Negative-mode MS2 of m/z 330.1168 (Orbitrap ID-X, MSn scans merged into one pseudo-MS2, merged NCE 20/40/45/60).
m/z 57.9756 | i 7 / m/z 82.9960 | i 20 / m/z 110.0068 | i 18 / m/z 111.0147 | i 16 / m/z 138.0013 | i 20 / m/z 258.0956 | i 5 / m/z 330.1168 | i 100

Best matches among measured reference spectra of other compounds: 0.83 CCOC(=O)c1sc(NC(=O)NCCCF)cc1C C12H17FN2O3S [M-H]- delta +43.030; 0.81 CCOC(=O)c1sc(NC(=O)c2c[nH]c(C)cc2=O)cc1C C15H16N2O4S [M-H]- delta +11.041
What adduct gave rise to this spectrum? [M-H]-
Formulas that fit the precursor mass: C10H17N7O6 (+0.1 ppm), C18H21NO3S (-0.4 ppm), C11H18FN7O2S (+4.2 ppm); 27 CHNOPSFCl formulas within 5 ppm
What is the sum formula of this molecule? C18H21NO3S
Top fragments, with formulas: 258.0956 C15H16NOS-; 138.0013 C6H4NOS-; 111.0147 C5H5NS-; 110.0068 C5H4NS-
SMILES: CCOC(=O)c1sc(NC(=O)Cc2ccc(C)c(C)c2)cc1C
